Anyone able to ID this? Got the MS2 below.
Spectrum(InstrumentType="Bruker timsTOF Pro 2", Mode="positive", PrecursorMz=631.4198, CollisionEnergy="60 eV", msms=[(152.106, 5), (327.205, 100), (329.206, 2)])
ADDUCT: [2M+Na]+
PRECURSOR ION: C36H56N4NaO4+
FORMULA: C18H28N2O2
RDBE: 6
SMILES: CCC(NC(=O)N1CCC(C)(CO)CC1)c1ccc(C)cc1
